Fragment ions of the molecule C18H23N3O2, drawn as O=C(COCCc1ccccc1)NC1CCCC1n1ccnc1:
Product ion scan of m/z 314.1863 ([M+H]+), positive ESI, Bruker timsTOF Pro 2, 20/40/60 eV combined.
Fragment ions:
strong (>30%): 105.070 [C8H9+] 314.187 [C18H24N3O2+]
medium (5-30%): 69.045 [C3H5N2+] 77.039 [C6H5+] 79.054 [C6H7+] 84.081 [C5H10N+] 96.081 [C6H10N+] 103.055 [C8H7+]
weak (<5%): 218.154 [C14H20NO+] 246.149 [C15H20NO2+]
Collision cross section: 168.7
